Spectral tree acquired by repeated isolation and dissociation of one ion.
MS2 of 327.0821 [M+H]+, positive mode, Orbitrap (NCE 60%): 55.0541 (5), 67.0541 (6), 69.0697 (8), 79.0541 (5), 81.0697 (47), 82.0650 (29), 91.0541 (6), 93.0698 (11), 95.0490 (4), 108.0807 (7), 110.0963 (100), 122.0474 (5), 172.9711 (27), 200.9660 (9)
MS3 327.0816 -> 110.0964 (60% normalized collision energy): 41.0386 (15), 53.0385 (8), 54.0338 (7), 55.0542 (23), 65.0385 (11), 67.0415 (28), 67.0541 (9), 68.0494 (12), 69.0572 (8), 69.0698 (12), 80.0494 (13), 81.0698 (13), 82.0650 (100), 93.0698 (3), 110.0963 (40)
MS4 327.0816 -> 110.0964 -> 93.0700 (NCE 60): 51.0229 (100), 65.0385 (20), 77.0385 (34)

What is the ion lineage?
C13H20BrN4O+ -(C6H8BrN3O)-> C7H12N+ -(H3N)-> C7H9+
Formula	C13H19BrN4O
Smiles	Cn1ncc(Br)c1CC(=O)NC12CCCC1NCC2
